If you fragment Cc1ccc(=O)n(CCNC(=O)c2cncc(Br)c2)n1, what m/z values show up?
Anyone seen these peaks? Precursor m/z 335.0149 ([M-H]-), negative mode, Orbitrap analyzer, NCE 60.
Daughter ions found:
large, 30-100%: 109.040 [C5H5N2O-]. medium, 5-30%: 143.061 / 78.918 [Br-] / 41.998 [CNO-].
